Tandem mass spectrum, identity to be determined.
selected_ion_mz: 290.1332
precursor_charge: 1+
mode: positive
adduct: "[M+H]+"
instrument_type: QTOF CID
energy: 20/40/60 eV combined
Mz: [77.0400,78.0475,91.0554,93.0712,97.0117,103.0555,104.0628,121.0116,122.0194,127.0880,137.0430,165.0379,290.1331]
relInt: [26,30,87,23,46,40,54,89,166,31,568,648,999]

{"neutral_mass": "289.1249", "precursor_ion": "C15H20N3OS+", "fragments": "165.0379 C9H9OS+, 137.0430 C8H9S+, 122.0194 C7H6S+, 121.0116 C7H5S+, 91.0554 C7H7+", "diagnostic_ions": "77.0400 = phenyl", "formula": "C15H19N3OS", "rdbe": "8", "groups": "amide, thioether, benzene ring, pyrazole", "smiles": "CSc1ccc(C)c(C(=O)Nc2c(C)c(C)nn2C)c1"}
